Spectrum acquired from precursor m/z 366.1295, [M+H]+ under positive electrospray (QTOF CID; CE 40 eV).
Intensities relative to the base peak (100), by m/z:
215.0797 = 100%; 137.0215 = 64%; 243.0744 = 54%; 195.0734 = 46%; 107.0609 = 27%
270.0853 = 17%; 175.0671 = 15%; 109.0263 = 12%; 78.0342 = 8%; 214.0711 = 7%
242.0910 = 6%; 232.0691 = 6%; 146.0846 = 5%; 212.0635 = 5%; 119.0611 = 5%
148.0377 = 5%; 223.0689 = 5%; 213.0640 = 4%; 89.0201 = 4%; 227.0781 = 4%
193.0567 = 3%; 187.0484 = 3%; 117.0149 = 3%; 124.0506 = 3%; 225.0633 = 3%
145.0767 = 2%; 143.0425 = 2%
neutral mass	365.1212
precursor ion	C15H15F3N7O+
fragments	215.0797 C10H10F3N2+, 175.0671 C10H8FN2+, 107.0609 C6H7N2+
formula	C15H14F3N7O
rdbe	11
groups	aniline nitrogen, pyridine, pyrrolidine, trifluoromethyl
smiles	c1(-c2noc(C3(C(F)(F)F)CCN(c4ccccn4)C3)n2)cn(C)nn1
name	2-{3-[3-(1-methyl-1H-1,2,3-triazol-4-yl)-1,2,4-oxadiazol-5-yl]-3-(trifluoromethyl)pyrrolidin-1-yl}pyridine
